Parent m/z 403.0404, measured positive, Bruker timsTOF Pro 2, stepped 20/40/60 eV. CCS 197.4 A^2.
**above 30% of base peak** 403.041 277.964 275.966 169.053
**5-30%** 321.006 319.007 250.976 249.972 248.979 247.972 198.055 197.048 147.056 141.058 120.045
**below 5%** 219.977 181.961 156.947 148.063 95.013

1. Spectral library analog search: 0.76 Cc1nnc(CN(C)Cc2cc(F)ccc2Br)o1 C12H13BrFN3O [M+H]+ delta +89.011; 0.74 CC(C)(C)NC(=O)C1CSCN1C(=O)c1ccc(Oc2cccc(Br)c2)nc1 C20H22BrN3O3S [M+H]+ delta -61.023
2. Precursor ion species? [M+H]+
3. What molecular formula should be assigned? C17H15BrN4O3
4. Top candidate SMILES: Cc1noc(C(C)NC(=O)c2ccc(Oc3ccc(Br)cc3)nc2)n1
